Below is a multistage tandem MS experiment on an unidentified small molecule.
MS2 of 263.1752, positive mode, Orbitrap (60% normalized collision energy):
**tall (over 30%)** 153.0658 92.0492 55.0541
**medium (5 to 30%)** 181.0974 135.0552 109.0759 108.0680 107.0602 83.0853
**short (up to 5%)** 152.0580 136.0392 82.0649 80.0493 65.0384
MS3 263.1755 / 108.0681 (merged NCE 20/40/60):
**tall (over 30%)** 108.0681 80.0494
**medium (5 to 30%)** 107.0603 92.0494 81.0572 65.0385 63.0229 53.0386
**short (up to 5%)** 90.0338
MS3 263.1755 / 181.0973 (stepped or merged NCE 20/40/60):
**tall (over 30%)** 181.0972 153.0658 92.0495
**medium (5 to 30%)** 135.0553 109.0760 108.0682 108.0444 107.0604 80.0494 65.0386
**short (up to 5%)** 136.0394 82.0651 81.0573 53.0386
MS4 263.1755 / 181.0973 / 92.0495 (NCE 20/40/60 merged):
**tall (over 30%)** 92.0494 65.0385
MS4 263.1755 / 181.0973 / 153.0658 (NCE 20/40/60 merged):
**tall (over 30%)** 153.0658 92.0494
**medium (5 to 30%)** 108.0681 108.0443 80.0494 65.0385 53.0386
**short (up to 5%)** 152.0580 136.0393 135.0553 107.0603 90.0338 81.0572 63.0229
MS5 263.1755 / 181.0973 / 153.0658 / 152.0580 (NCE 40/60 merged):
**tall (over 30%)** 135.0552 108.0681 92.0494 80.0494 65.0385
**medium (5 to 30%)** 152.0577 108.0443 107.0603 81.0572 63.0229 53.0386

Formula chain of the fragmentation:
C15H23N2O2+, minus C9H15O2 gives C6H8N2+
C15H23N2O2+, minus C6H10 gives C9H13N2O2+, minus C3H7NO2 gives C6H6N+
C15H23N2O2+, minus C6H10 gives C9H13N2O2+, minus C2H4 gives C7H9N2O2+, minus H gives C7H8N2O2+
- How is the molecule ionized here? [M+H]+
- Determine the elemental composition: C15H22N2O2
- Known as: Ferrostatin-1
- In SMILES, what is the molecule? CCOC(=O)c1ccc(NC2CCCCC2)c(N)c1
